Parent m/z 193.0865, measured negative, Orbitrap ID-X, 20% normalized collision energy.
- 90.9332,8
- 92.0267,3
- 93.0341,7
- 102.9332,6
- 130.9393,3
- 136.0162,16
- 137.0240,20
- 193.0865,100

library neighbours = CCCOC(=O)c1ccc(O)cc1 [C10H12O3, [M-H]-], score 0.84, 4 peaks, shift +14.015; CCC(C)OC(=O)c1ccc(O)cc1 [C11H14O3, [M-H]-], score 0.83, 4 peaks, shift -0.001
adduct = [M-H]-
neutral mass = 194.0943
formula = C11H14O3
precursor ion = C11H13O3-
fragments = 137.0240 C7H5O3-, 136.0162 C7H4O3-, 93.0341 C6H5O-
class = Benzenoids > Benzene and substituted derivatives > Benzoic acids and derivatives
name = Butyl 4-hydroxybenzoate
smiles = CCCCOC(=O)c1ccc(O)cc1
reported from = Strychnos cathayensis, Carica papaya
